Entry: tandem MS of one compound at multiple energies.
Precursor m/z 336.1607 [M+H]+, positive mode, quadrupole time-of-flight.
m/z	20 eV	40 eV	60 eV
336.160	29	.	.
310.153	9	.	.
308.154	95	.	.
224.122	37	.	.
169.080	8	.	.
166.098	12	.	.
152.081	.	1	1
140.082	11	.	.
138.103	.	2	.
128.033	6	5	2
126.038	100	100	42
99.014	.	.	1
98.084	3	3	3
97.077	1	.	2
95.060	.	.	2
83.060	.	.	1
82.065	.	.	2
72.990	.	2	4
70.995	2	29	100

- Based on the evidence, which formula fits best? C14H21N7OS
- Which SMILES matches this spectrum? C(C(=O)N1CCCN(Cc2csc(CC)n2)CC1)n1cnnn1
